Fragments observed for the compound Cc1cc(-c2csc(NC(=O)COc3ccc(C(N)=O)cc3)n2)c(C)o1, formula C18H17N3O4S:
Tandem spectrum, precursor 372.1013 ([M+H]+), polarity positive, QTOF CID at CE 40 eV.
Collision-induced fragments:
150.055 (14), 152.041 (13), 153.043 (15), 164.041 (30), 165.048 (32), 194.051 (92), 207.059 (100), 235.054 (43)
Ion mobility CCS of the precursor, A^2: 196.5
